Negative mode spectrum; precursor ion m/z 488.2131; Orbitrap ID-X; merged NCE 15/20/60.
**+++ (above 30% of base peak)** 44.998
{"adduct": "[M+HCOO]-", "formula": "C20H28F3N5O3", "fragments": "44.998 CHO2-", "smiles": "Cc1nc(N2CCN(C(=O)C3CCCN3C(=O)OC(C)(C)C)CC2)cc(C(F)(F)F)n1"}
